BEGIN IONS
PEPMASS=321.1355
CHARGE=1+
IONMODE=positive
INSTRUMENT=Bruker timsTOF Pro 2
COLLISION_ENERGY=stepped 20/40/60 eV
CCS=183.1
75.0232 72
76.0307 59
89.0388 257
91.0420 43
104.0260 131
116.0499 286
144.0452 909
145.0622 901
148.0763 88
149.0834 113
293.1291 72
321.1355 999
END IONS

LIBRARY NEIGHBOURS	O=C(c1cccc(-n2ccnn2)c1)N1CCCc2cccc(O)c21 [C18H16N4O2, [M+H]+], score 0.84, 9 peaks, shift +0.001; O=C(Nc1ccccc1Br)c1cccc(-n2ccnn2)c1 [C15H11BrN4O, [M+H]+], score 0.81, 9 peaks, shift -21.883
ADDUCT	[M+H]+
FORMULA	C18H16N4O2
GROUPS	amide; phenol; benzene ring
SMILES	O=C(c1ccc(-n2ccnn2)cc1)N1CCCc2cccc(O)c21
